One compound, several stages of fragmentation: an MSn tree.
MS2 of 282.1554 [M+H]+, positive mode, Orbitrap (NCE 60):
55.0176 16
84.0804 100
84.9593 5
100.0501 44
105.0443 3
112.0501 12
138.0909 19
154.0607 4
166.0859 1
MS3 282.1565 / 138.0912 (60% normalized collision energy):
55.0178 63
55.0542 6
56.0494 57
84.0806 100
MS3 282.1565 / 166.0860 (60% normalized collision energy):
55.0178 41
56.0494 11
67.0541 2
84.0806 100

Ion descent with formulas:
C12H20N5O3+, minus C4H8N4O2 gives C8H12NO+
C12H20N5O3+, minus C3H8N4O gives C9H12NO2+
{"formula": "C12H19N5O3", "smiles": "Cn1cnn(CCC(=O)N2CCCCC2C(N)=O)c1=O"}
